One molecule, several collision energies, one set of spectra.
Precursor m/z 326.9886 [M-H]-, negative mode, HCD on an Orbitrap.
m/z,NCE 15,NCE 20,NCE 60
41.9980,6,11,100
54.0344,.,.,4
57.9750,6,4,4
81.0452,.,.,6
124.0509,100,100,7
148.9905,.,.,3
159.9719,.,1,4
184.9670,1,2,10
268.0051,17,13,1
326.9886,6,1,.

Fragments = 41.9980 CNO-
Formula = C12H10Cl2N4OS
Smiles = Cn1nccc1C(=O)NC(=S)Nc1cc(Cl)cc(Cl)c1
